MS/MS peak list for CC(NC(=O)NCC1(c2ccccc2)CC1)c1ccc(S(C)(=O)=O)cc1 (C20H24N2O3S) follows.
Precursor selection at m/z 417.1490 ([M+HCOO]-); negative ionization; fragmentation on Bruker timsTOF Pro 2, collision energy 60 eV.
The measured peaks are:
tall:
155.018, 139.993
medium:
120.046, 78.986, 169.034, 159.055
short:
145.052, 63.962
CCS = 202.7
